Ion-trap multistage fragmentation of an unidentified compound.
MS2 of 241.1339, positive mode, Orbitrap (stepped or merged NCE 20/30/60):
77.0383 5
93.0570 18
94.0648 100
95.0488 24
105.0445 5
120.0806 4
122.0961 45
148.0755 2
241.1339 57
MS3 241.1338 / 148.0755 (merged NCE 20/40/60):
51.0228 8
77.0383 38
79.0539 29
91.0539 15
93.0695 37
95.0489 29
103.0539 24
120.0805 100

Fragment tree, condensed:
C15H17N2O+, minus C6H7N gives C9H10NO+
Question: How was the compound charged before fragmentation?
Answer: [M+H]+
Question: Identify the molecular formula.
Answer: C15H16N2O
Question: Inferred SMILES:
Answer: CCc1ccc(NC(=O)Nc2ccccc2)cc1
Question: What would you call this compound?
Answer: INH14
